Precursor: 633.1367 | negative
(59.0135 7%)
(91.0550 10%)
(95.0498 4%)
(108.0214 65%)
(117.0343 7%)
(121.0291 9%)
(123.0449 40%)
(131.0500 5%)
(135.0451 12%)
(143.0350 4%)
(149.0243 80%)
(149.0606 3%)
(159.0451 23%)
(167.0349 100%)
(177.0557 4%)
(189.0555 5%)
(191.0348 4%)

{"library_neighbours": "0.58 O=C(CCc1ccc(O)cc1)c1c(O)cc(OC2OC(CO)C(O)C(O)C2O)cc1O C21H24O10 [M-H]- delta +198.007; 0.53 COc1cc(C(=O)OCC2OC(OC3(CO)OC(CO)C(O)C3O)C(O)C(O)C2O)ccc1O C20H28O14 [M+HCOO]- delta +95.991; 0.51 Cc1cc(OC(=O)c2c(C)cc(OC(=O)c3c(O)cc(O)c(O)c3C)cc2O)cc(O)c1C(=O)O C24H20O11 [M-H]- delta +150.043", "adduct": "[M+Cl]-", "neutral_mass": "598.1686", "formula": "C30H30O13", "fragments": "167.0349 C8H7O4-, 159.0451 C10H7O2-, 149.0243 C8H5O3-, 135.0451 C8H7O2-, 123.0449 C7H7O2-, 121.0291 C7H5O2-, 108.0214 C6H4O2-, 91.0550 C7H7-", "class": "Lipids and lipid-like molecules > Saccharolipids", "np_class": "Shikimates and Phenylpropanoids / Phenylethanoids (C6-C2)", "groups": "ester; ketone; alcohol; glycoside; benzene ring", "smiles": "O=C1C=CC(O)(CC(=O)OCC2OC(OC(=O)CC3(O)C=CC(=O)C=C3)C(OC(=O)Cc3ccccc3)C(O)C2O)C=C1", "name": "Jacaglabroside b", "reported_from": "Jacaranda glabra", "instrument": "Orbitrap ID-X", "collision_energy": "NCE 20/30/60 merged"}
